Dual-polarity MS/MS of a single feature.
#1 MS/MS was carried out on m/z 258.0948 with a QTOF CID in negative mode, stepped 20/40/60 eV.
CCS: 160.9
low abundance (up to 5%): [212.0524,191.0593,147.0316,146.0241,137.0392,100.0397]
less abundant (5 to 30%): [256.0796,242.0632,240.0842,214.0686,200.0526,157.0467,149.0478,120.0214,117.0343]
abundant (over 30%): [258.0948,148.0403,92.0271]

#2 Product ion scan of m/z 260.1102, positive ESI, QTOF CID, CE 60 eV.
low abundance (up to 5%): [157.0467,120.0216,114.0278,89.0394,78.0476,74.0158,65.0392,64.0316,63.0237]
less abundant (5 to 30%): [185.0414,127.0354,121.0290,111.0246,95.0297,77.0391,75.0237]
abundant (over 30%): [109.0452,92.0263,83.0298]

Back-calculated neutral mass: 259.1021 from 258.0948 as [M-H]-; 259.1029 from 260.1102 as [M+H]+.
formula: C12H15F2NO3
fragments: from the [M+H]+ precursor, 185.0414 C9H7F2O2+, 121.0290 C7H5O2+, 109.0452 C7H6F+, 83.0298 C2H5F2O+, 77.0391 C6H5+
smiles: CC(O)CNC(=O)c1ccc(OCC(F)F)cc1
